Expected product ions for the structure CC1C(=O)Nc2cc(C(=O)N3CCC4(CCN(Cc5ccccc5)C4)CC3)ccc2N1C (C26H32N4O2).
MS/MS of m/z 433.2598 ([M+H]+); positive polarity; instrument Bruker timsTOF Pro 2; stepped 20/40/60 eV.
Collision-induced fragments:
(203.0822,100); (433.2610,43); (160.0636,19); (91.0550,12); (175.0871,8)
